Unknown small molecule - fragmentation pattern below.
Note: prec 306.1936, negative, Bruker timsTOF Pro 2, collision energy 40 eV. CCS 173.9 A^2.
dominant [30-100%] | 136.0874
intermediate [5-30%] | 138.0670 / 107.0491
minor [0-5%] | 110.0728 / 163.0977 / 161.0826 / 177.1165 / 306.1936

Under [M-H]-, neutral M equals 306.1936 + 1.0073 = 307.2009 Da.
Formula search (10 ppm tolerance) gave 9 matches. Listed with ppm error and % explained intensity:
C15H25N5O2 +0.2 ppm, 100%
C10H26ClN9 +3.0 ppm, 12%
C14H29NO6 +4.5 ppm, 10%
C13H24F3N5 +8.1 ppm, 91%
C15H30FNO2S +8.9 ppm, 89%
Assigned: C15H25N5O2; ppm error +0.2; rings + double bonds 6.
Explaining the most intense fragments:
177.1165 C9H13N4-, loss of C6H11NO2
163.0977 C8H11N4-, loss of C7H13NO2
161.0826 C8H9N4-, loss of C7H15NO2
138.0670 C6H8N3O-, loss of C9H16N2O
136.0874 C7H10N3-, loss of C8H14N2O2
110.0728 C5H8N3-, loss of C10H16N2O2
Annotation: CCCc1n[nH]c(C2CN(CC(=O)N3CCCC3)CCO2)n1, C15H25N5O2
